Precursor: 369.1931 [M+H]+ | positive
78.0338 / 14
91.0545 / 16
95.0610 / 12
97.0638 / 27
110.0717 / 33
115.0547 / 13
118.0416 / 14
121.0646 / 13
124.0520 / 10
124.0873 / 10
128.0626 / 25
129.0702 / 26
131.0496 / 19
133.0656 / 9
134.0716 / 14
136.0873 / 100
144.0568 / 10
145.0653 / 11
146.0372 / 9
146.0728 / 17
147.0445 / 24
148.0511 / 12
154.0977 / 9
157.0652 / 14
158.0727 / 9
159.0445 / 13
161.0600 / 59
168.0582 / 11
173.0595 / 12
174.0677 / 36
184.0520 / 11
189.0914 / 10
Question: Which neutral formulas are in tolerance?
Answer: C19H32Cl2F2 (+2.5 ppm), C20H24N4O3 (+2.7 ppm), C15H24F4N4O2 (+6.2 ppm); 58 CHNOPSFCl formulas within 10 ppm
Question: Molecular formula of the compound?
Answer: C20H24N4O3
Question: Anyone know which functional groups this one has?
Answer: amide; methoxy; benzene ring
Question: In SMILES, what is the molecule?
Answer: COc1ccc2c(c1)C1(CCO2)CC1C(=O)NC1CCc2nc(C)nn2C1
Question: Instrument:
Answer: Bruker timsTOF Pro 2
Question: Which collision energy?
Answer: 60 eV
Question: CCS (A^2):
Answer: 195.8
